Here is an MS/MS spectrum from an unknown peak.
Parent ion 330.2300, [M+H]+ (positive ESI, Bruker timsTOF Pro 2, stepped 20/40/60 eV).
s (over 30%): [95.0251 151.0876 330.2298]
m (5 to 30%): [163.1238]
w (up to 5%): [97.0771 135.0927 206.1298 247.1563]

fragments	163.1238 C10H15N2+, 151.0876 C8H11N2O+, 95.0251 C4H3N2O+
formula	C18H27N5O
groups	amide, piperidine, imidazole, pyrazole
smiles	CCn1ccnc1C1CCCCN1C(=O)c1cnn(CC(C)C)c1
name	2-(1-ethyl-1H-imidazol-2-yl)-1-[1-(2-methylpropyl)-1H-pyrazole-4-carbonyl]piperidine
